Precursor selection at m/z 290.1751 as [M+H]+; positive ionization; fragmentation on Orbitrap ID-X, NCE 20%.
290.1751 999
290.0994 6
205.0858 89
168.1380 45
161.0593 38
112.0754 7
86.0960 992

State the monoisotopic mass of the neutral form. 289.1678. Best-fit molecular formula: C17H23NO3. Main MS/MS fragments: 205.0858 C12H13O3+; 168.1380 C10H18NO+; 161.0593 C10H9O2+; 86.0960 C5H12N+. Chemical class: Organoheterocyclic compounds / Benzodioxoles. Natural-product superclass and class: Alkaloids > Lysine alkaloids. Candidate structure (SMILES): O=C(CCCCc1ccc2c(c1)OCO2)N1CCCCC1. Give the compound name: Tetrahydropiperine.
